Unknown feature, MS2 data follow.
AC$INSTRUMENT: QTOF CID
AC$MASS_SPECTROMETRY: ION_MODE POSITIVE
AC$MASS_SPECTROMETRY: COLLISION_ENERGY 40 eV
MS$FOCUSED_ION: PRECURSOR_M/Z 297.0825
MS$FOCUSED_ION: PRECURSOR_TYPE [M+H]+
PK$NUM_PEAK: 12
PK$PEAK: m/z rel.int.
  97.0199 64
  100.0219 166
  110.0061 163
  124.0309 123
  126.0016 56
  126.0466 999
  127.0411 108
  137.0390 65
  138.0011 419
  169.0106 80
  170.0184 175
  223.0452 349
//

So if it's [M+H]+, the molecule itself is 297.0825 - 1.0073 = 296.0752 Da.
We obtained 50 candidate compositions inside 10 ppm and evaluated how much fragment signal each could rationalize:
C13H17N2O2PS +1.3 ppm, 100%
C12H13FN4O2S +3.0 ppm, 100%
C15H12N4OS +6.9 ppm, 98%
C13H17N2O2PS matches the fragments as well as C12H13FN4O2S; still, the formula is C12H13FN4O2S (+3.0 ppm, RDBE 8).
Working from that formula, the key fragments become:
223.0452 C9H8FN4S+, loss of C3H6O2
138.0011 C6H4NOS+, loss of C6H10FN3O
126.0466 C5H5FN3+, loss of C7H9NO2S
110.0061 C5H4NS+, loss of C7H10FN3O2
100.0219 C4H6NS+, loss of C8H8FN3O2
Structural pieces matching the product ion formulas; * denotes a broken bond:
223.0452 *c1nc(CNc2cc(F)ncn2)sc1C
138.0011 *Cc1nc(C(*)=O)c(C)s1
126.0466 *CNc1cc(F)ncn1
110.0061 *Cc1nc(*)c(C)s1
Final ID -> CCOC(=O)c1nc(CNc2cc(F)ncn2)sc1C | C12H13FN4O2S
